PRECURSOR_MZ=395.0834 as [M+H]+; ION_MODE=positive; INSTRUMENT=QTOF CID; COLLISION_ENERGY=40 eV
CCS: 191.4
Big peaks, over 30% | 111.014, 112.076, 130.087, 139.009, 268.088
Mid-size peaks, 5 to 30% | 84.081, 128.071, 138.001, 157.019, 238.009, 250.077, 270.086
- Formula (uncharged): C18H19ClN2O4S
- Compound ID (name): 1-(2-{2-[(4-chlorophenoxy)methyl]-1,3-thiazol-4-yl}acetyl)piperidine-3-carboxylic acid
- What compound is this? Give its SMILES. O=C(O)C1CCCN(C(=O)Cc2csc(COc3ccc(Cl)cc3)n2)C1
